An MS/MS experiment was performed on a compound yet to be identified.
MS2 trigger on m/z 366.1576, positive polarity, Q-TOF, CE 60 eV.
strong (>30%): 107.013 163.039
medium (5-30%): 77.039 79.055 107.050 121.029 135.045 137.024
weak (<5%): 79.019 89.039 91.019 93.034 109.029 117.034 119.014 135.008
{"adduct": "[M+H]+", "precursor_ion": "C19H20N5O3+", "diagnostic_ions": "77.039 = phenyl", "formula": "C19H19N5O3", "groups": "amide; benzene ring", "smiles": "CC(C)n1nnnc1-c1ccccc1NC(=O)c1cccc2c1OCCO2"}
